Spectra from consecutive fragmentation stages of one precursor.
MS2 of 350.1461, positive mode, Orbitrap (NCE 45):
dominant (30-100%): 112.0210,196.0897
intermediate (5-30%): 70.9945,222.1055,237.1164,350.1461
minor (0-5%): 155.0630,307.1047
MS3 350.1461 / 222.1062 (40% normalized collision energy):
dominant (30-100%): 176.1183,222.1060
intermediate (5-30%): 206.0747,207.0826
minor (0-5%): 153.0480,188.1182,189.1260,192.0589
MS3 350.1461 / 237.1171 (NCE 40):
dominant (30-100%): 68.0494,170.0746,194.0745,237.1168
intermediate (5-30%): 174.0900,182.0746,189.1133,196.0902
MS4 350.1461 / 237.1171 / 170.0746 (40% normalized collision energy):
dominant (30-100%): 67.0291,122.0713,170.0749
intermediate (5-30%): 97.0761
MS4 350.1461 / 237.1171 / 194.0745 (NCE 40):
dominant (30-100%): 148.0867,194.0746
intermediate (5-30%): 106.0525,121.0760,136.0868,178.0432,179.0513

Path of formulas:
C16H24N5S2+, minus C5H8N2S gives C11H16N3S+
C16H24N5S2+, minus C5H7NS gives C11H17N4S+, minus C4H5N gives C7H12N3S+
C16H24N5S2+, minus C5H7NS gives C11H17N4S+, minus C2H5N gives C9H12N3S+
ADDUCT: [M+H]+
FORMULA: C16H23N5S2
SMILES: CCc1cc(N2CCN(Cc3csc(C)n3)CC2)nc(SC)n1
